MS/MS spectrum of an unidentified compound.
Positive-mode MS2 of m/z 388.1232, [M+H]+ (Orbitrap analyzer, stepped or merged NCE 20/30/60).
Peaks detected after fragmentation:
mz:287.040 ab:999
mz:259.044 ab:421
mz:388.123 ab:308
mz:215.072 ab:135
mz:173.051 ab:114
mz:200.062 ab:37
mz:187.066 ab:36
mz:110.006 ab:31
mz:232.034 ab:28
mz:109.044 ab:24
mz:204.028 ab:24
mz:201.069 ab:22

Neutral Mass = 387.1165
Precursor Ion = C18H19FN5O2S+
Fragments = 287.040 C13H8FN4OS+; 259.044 C12H8FN4S+; 215.072 C11H8FN4+; 110.006 C5H4NS+
Diagnostic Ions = 109.044 = fluorobenzyl
Formula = C18H18FN5O2S
Rdbe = 12
Groups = amide, thioether, benzene ring, aryl fluoride
Smiles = C1COC(CNC(=O)CSc2nnc3ccc(-c4ccc(F)cc4)nn23)C1
Name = 2-{[6-(4-fluorophenyl)-[1,2,4]triazolo[4,3-b]pyridazin-3-yl]sulfanyl}-N-[(oxolan-2-yl)methyl]acetamide
